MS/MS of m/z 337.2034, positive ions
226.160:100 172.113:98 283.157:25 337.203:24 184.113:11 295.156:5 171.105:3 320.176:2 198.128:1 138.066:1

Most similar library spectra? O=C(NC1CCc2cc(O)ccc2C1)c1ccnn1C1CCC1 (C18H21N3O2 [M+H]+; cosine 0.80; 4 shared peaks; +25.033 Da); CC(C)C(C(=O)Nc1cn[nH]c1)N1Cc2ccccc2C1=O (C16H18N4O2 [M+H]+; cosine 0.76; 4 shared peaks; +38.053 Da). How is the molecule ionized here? [M+H]+. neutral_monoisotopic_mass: 336.1950. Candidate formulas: C20H24N4O (+3.3 ppm), C12H28N6O3S (+5.2 ppm), C13H21FN10 (+7.9 ppm); 24 CHNOPSFCl formulas within 10 ppm. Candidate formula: C20H24N4O. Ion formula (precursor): C20H25N4O+. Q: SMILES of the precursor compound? C1CCC1n1nccc1C(=O)NCCc1cn(C)c2cc(C)ccc12. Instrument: Bruker timsTOF Pro 2. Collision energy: 20 eV. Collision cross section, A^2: 181.2.
